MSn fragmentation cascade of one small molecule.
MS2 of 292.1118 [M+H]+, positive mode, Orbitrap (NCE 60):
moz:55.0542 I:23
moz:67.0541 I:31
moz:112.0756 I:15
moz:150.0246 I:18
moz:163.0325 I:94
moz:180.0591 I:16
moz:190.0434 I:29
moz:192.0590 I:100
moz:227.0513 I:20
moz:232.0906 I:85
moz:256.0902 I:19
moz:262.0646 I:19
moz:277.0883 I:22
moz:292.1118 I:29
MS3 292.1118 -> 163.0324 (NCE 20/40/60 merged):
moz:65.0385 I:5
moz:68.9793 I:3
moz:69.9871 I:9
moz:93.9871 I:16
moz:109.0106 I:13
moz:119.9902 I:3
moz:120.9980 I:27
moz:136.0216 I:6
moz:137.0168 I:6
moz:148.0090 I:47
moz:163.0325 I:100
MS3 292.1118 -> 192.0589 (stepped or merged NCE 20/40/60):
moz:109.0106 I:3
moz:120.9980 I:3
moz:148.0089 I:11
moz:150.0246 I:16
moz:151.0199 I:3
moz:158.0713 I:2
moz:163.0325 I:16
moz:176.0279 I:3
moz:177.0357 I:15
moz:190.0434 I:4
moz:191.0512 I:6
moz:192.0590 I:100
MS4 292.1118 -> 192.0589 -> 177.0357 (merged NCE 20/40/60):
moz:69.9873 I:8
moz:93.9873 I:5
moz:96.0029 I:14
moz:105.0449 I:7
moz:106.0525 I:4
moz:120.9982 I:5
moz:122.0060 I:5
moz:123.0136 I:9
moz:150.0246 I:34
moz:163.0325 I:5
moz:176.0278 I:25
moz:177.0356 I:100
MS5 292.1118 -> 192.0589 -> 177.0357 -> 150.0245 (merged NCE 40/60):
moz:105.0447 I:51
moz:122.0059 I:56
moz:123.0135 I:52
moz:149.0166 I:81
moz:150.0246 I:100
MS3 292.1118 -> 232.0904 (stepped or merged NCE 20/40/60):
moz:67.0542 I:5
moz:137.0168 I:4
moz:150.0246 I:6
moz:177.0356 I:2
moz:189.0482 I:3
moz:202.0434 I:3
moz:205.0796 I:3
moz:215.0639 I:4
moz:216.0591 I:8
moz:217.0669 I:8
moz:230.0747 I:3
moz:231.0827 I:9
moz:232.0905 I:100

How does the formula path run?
C14H18N3O2S+ -(C6H11NO2)-> C8H7N2S+
C14H18N3O2S+ -(C5H8O2)-> C9H10N3S+ -(CH3)-> C8H7N3S+ -(CHN)-> C7H6N2S+
C14H18N3O2S+ -(C2H4O2)-> C12H14N3S+
Proposed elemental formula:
C14H17N3O2S
Translate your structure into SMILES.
c1nc(N2CC(C)C(C(=O)O)C2)c2cc(CC)sc2n1
